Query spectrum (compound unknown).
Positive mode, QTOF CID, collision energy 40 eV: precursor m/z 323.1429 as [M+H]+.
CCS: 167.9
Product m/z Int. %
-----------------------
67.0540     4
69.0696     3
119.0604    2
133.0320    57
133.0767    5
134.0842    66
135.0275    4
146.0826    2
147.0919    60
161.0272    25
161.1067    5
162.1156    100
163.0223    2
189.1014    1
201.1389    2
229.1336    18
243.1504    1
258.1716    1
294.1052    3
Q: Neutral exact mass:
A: 322.1351
Q: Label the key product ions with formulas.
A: 162.1156 C10H14N2+; 147.0919 C9H11N2+; 134.0842 C8H10N2+
Q: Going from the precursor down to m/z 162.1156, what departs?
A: C6H9O3S
Q: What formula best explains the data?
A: C16H22N2O3S
Q: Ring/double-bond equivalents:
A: 7
Q: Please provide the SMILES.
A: CCN1CCN(C(=O)CC2CCS(=O)(=O)C2)c2ccccc21
